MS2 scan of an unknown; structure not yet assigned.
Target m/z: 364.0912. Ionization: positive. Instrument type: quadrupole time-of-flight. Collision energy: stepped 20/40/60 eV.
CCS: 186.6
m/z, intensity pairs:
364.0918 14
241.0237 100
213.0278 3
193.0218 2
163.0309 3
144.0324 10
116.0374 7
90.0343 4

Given [M+H]+, one obtains M = 364.0912 - 1.0073 = 363.0839 Da.
Of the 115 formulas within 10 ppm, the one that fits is C17H12F3N3O3 (+2.3 ppm, RDBE 12).
The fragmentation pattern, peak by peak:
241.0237 C10H4F3N2O2+, loss of C7H9NO
116.0374 C7H4N2+, loss of C10H9F3NO3
90.0343 C6H4N+, loss of C11H9F3N2O3
Taken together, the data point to Cc1ccc(O)c(NC(=O)c2ccc(-c3noc(C(F)(F)F)n3)cc2)c1 (C17H12F3N3O3).
